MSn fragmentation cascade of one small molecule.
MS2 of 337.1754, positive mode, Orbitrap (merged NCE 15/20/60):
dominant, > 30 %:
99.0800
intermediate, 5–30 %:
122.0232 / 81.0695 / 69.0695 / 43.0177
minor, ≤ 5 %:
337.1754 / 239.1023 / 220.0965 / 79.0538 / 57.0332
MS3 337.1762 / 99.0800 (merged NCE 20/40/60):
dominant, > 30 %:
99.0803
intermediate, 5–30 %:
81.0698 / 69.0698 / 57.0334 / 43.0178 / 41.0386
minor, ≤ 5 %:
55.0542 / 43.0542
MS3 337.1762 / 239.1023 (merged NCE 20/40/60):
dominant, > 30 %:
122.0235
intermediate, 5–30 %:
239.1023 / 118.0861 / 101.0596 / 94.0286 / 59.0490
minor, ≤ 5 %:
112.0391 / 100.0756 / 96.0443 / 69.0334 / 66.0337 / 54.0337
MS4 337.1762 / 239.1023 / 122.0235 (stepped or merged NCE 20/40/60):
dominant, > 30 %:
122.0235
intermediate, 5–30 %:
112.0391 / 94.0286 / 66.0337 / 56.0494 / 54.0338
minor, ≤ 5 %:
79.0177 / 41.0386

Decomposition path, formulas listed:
C17H25N2O5+, minus C11H14N2O4 gives C6H11O+
C17H25N2O5+, minus C6H10O gives C11H15N2O4+, minus C5H11NO2 gives C6H4NO2+
Q: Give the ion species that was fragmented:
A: [M+H]+
Q: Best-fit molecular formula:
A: C17H24N2O5
Q: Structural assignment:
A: COC(=O)CCCNC(=O)c1ccc(OCC2CCOCC2)nc1
